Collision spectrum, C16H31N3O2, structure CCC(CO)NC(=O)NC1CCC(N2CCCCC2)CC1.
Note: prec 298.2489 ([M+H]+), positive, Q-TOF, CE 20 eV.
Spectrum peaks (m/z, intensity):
[298.2505, 1000]
[214.1594, 38]
[213.1604, 623]
[209.1652, 262]
[90.0920, 486]
[86.0972, 33]
